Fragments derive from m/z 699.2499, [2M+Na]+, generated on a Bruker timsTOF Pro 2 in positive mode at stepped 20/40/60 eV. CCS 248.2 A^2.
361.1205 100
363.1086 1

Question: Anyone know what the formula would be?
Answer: C16H22N2O4S
